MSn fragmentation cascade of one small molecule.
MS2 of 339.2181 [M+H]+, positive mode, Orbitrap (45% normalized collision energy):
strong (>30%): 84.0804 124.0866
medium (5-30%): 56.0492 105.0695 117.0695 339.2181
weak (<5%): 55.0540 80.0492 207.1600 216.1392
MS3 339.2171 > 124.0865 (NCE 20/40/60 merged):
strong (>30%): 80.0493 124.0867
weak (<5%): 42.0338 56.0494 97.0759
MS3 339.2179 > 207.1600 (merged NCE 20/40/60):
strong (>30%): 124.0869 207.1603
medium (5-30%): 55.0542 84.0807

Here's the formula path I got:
C20H27N4O+ -(C14H17NO)-> C6H10N3+
C20H27N4O+ -(C9H8O)-> C11H19N4+
1. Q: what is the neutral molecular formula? C20H26N4O
2. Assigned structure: Cc1cc(N(C)C2CCN(C(=O)CCc3ccccc3)CC2)ncn1
